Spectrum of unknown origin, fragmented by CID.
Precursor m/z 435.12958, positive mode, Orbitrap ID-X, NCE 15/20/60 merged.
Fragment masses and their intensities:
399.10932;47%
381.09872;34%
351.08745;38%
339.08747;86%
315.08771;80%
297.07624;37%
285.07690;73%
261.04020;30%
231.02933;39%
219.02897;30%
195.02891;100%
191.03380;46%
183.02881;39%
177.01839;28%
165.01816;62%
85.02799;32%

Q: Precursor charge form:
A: [M+H]+
Q: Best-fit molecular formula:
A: C21H22O10
Q: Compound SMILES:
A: O=C1CC(c2ccc(O)cc2)Oc2cc(O)c(C3OC(CO)C(O)C(O)C3O)c(O)c21
Q: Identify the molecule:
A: Naringenin-6-C-glucoside
